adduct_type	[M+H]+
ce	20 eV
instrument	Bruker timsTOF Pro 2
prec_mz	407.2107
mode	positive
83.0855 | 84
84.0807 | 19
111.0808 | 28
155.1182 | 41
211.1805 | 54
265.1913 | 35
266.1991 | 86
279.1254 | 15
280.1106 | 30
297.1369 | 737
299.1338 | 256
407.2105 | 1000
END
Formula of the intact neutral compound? C22H31ClN2O3
Precursor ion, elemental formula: C22H32ClN2O3+
Top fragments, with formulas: 297.1369 C15H22ClN2O2+; 266.1991 C15H26N2O2+; 211.1805 C12H23N2O+; 155.1182 C8H15N2O+; 83.0855 C6H11+
Best-matching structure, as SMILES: C1(NC(=O)C2CCCCC2)CCN(C(=O)C(C)Oc2ccc(Cl)cc2C)CC1
